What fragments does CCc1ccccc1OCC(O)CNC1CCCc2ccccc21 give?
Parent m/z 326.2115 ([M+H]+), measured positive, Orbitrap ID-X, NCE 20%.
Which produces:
Peak m/z | Relative intensity
74.060 | 2
131.085 | 100
161.096 | 4
196.133 | 49
